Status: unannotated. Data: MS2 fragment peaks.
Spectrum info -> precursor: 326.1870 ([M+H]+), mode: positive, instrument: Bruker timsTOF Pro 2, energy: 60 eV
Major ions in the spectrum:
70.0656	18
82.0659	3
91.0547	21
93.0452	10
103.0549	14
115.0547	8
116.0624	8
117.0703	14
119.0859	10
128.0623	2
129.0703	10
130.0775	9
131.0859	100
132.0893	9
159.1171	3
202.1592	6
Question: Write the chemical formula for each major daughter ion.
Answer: 131.0859 C10H11+; 91.0547 C7H7+; 70.0656 C4H8N+
Question: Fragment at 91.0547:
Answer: C7H7+
Question: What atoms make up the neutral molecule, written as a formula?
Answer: C19H23N3O2
Question: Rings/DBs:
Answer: 10
Question: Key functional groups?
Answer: carboxylic acid, tertiary amine, benzene ring, piperidine
Question: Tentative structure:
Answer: c1(CN2CCC(c3ccc(CC)cc3)CC2)cnc(C(=O)O)cn1
